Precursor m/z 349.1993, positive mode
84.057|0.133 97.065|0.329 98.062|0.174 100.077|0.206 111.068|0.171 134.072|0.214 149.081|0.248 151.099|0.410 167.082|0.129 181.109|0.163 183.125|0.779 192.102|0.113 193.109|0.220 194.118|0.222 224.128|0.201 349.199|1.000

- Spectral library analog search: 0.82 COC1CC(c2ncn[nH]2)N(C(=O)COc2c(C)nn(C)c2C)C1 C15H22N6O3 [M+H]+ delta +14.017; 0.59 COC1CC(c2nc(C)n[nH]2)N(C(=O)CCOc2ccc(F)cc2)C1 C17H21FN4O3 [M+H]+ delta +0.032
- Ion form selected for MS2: [M+H]+
- What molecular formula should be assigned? C16H24N6O3
- Which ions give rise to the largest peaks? 193.109 C9H13N4O+; 183.125 C8H15N4O+; 151.099 C7H11N4+; 149.081 C7H9N4+; 134.072 C7H8N3+
- Canonical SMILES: COC1CC(c2nc(C)n[nH]2)N(C(=O)COc2c(C)nn(C)c2C)C1
- Instrument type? Bruker timsTOF Pro 2
- Which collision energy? stepped 20/40/60 eV
- Collision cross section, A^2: 176.2
